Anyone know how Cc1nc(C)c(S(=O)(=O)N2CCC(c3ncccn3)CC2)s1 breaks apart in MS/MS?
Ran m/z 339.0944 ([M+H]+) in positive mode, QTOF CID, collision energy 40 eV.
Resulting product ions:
162.103, 100
107.061, 71
121.076, 43
133.077, 41
148.088, 35
119.061, 29
175.984, 27
135.079, 23
226.065, 22
134.072, 19
112.022, 13
145.076, 13
147.092, 13
120.068, 12
81.045, 11
82.066, 9
113.029, 8
70.995, 7
94.053, 7
114.038, 5
